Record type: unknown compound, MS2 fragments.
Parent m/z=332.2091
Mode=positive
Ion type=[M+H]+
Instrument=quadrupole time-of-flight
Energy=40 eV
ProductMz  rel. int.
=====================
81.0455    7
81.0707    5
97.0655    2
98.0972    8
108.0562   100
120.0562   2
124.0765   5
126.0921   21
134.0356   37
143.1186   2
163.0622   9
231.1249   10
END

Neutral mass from [M+H]+: 332.2091 - 1.0073 = 331.2018 Da.
16 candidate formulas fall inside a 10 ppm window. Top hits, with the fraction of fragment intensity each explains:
C14H26FN5O3 -0.4 ppm, 100%
C15H30N3O3P -2.0 ppm, 81%
C17H25N5O2 +3.0 ppm, 100%
C17H33NOS2 +4.4 ppm, 77%
C12H26ClN9 +5.6 ppm, 85%
Coverage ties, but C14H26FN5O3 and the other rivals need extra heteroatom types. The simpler C17H25N5O2 is right (+3.0 ppm; RDBE 8).
Main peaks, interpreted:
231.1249 C12H15N4O+, loss of C5H11NO
163.0622 C7H7N4O+, loss of C10H19NO
134.0356 C6H4N3O+, loss of C11H22N2O
126.0921 C7H12NO+, loss of C10H14N4O
108.0562 C5H6N3+, loss of C12H20N2O2
Fragment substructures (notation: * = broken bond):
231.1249 *n1cc(C#N)cc1NC(=O)NCC1(*)CCCC1
163.0622 *CNC(=O)Nc1cc(C#N)cn1*
134.0356 *C(=O)Nc1cc(C#N)cn1*
126.0921 *CC1(C(N)=O)CCCC1
Hit: 1-({[(1-tert-butyl-4-cyano-1H-pyrrol-2-yl)carbamoyl]amino}methyl)cyclopentane-1-carboxamide, C17H25N5O2, CC(C)(C)n1cc(C#N)cc1NC(=O)NCC1(C(N)=O)CCCC1
